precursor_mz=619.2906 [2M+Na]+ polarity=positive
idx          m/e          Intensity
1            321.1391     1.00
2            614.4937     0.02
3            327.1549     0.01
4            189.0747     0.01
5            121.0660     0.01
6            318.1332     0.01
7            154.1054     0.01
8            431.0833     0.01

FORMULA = C15H20F2N2O2
SMILES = CC1(C)OCCC1NC(=O)NCc1ccc(C(F)F)cc1
INSTRUMENT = Bruker timsTOF Pro 2
COLLISION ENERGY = stepped 20/40/60 eV
CCS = 235.6
